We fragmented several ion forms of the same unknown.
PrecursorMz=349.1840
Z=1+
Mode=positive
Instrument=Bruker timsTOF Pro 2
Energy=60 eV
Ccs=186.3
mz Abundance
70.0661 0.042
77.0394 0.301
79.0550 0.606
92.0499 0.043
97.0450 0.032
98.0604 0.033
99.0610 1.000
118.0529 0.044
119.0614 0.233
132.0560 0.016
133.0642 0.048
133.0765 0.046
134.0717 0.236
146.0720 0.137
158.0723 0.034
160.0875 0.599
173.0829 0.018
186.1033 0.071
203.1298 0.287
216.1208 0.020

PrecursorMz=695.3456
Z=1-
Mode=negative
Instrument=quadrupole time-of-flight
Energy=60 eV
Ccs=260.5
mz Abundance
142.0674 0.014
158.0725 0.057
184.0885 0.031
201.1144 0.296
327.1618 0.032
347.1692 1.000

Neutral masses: 348.1767 from 349.1840 as [M+H]+; 348.1764 from 695.3456 as [2M-H]-.
{"formula": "C18H22F2N4O", "fragments": "from the [M+H]+ precursor, 160.0875 C9H10N3+; 134.0717 C7H8N3+; 133.0765 C8H9N2+; 133.0642 C9H9O+; 99.0610 C6H8F+", "smiles": "O=C(C1CCC(F)(F)CC1)N1CCN(c2nc3ccccc3[nH]2)CC1"}
